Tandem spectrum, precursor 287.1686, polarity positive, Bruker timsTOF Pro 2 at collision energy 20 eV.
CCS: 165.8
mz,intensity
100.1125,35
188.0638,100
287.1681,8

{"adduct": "[M+H]+", "formula": "C13H20F2N4O", "rdbe": "5", "smiles": "CC1CCN(C(=O)NCCc2nccn2C(F)F)CC1"}
